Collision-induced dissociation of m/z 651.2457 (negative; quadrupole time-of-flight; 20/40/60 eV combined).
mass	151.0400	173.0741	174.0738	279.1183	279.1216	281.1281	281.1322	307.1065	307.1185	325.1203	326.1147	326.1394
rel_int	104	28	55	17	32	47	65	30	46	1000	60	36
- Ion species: [2M-H]-
- Molecular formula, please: C18H18N2O4
- Identify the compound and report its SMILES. N(C(=O)C1CC=CCC1C(=O)O)c1ccc2oc(C3CC3)nc2c1
- Any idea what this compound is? 6-[(2-cyclopropyl-1,3-benzoxazol-5-yl)carbamoyl]cyclohex-3-ene-1-carboxylic acid
